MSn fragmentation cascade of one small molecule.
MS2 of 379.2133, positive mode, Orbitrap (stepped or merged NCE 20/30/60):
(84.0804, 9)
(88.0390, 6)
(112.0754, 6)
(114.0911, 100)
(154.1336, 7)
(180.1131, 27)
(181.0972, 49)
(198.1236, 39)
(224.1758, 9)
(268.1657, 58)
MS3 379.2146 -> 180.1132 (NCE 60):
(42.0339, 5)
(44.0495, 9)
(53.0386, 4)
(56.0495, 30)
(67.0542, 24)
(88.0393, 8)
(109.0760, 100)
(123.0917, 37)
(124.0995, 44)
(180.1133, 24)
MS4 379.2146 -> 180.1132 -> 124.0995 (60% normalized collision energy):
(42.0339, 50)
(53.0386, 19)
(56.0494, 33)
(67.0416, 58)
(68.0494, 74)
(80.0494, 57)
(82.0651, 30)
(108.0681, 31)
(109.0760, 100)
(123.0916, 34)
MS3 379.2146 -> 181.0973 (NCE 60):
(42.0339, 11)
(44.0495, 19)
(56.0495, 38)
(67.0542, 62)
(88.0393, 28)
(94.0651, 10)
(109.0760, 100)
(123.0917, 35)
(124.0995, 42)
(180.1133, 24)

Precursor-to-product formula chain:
C19H28FN4O3+ -(C10H14FNO2)-> C9H14N3O+ -(C2H2NO)-> C7H12N2+
C19H28FN4O3+ -(C10H15FN2O)-> C9H13N2O2+
1. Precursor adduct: [M+H]+
2. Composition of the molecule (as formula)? C19H27FN4O3
3. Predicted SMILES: C1CC(C(=O)NCCNC(=O)C(C)C)CN(C(=O)Nc2ccccc2F)C1
